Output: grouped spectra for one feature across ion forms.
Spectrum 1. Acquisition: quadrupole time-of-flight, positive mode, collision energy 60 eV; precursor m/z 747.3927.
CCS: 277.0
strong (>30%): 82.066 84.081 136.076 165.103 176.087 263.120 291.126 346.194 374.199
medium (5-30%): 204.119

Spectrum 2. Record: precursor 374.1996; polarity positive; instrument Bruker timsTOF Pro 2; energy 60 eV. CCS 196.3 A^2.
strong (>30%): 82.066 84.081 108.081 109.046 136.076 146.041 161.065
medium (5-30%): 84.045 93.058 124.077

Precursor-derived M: 373.1927 from 747.3927 as [2M+H]+, 373.1923 from 374.1996 as [M+H]+.
Q: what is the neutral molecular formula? C19H24FN5O2
Product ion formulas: from the [M+H]+ precursor, 161.065 C10H8FN+; 146.041 C9H5FN+; 109.046 C7H6F+; 84.081 C5H10N+; 82.066 C5H8N+
Resolved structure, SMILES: Cc1c(C(=O)N2CCOC(c3ccccc3F)C2)nnn1C1CCNCC1
